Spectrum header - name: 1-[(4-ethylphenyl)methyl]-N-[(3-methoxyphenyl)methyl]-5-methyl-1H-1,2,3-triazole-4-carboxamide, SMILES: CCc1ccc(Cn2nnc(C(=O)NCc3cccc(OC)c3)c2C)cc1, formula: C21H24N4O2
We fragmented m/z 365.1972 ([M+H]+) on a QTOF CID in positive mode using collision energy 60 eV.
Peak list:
77.039|14 "C6H5+";78.047|8 "C6H6+";79.055|6 "C6H7+";91.055|100 "C7H7+";93.070|6 "C7H9+";103.055|15 "C8H7+";104.063|27 "C8H8+";106.042|2 "C5H4N3+";115.055|6;117.070|28 "C9H9+"
119.086|74 "C9H11+";121.065|18 "C8H9O+"
